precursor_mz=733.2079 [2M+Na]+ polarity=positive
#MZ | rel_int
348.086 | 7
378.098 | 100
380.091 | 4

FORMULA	C16H21NO6S
INSTRUMENT	Bruker timsTOF Pro 2
COLLISION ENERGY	stepped 20/40/60 eV
CCS	260.0
